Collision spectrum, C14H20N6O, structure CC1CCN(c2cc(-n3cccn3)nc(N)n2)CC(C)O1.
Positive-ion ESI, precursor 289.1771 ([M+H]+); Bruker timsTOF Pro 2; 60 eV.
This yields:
tall:
107.0609, 67.0296 [C3H3N2+], 69.0452 [C3H5N2+], 149.0812 [C7H9N4+], 79.0293 [C4H3N2+], 70.0656 [C4H8N+], 80.0498 [C5H6N+], 118.0406 [C6H4N3+], 189.0892 [C8H9N6+], 94.0404 [C4H4N3+]
medium:
134.0594, 133.0516 [C6H5N4+], 160.0626 [C7H6N5+], 135.0674 [C6H7N4+], 137.0718
CCS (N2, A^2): 169.9
